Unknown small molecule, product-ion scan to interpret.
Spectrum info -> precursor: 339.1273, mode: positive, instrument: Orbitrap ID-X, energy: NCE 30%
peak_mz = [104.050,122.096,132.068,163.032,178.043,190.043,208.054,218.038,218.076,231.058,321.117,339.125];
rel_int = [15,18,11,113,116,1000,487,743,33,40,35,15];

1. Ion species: [M+H]+
2. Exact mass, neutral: 338.1201
3. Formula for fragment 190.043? C9H8N3S+
4. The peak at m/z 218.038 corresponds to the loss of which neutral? C8H11N
5. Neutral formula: C18H18N4OS
6. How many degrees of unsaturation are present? 12
7. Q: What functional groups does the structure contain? amide, thioether, benzene ring
8. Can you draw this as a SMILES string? CCc1cccc(NC(=O)CSc2ncnn2-c2ccccc2)c1
9. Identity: N-(3-ethylphenyl)-2-[(1-phenyl-1H-1,2,4-triazol-5-yl)sulfanyl]acetamide
